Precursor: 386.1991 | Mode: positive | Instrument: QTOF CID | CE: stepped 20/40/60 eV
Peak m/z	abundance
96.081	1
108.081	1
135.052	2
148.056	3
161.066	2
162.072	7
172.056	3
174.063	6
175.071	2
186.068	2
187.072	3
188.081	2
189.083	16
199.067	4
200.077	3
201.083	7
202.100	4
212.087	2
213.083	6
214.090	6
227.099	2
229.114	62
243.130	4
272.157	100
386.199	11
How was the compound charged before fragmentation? [M+H]+
Monoisotopic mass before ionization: 385.1914
Give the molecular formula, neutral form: C20H24FN5O2
Parent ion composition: C20H25FN5O2+
What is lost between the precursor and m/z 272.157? C4H6N2O2
Assigned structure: COCc1noc(CN2Cc3cnn(-c4ccc(F)cc4)c3CC(C)(C)C2)n1
